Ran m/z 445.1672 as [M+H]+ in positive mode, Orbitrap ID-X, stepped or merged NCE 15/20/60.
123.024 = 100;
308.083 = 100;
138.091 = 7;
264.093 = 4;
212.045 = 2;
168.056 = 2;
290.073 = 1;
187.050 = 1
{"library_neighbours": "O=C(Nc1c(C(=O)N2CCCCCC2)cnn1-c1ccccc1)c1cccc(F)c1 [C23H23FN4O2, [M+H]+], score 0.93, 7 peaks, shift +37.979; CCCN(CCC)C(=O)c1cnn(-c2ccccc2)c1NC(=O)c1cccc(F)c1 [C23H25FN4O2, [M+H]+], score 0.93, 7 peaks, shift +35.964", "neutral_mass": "444.1598", "formula": "C25H21FN4O3", "fragments": "308.083 C17H11FN3O2+; 264.093 C16H11FN3+; 138.091 C8H12NO+; 123.024 C7H4FO+", "smiles": "c1(F)ccccc1C(=O)Nc1c(C(=O)Nc2ccc(OCC)cc2)cnn1-c1ccccc1"}
